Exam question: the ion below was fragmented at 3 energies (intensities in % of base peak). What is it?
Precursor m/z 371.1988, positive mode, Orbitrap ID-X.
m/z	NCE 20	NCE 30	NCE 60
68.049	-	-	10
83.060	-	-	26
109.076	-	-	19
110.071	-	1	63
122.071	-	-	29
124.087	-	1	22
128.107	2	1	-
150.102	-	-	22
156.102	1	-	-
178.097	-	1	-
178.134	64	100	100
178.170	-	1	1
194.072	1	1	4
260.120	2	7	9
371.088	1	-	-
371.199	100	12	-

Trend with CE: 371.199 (C19H24FN6O+) dominant early, 178.134 (C10H16N3+) dominant late.
{"adduct": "[M+H]+", "fragments": "178.134 C10H16N3+; 150.102 C8H12N3+; 124.087 C6H10N3+; 122.071 C6H8N3+; 110.071 C5H8N3+; 109.076 C6H9N2+; 83.060 C4H7N2+; 68.049 C4H6N+", "formula": "C19H23FN6O", "smiles": "COc1ccc2c(NC3CCCN(c4cc(C)nn4C)C3)ncnc2c1F"}
